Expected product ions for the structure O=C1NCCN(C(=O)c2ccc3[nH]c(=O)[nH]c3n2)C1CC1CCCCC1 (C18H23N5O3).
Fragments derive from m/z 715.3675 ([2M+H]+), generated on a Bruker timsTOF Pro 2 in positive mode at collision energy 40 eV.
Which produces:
strong (>30%): 330.1932
medium (5-30%): 358.1888 205.0719 162.0292
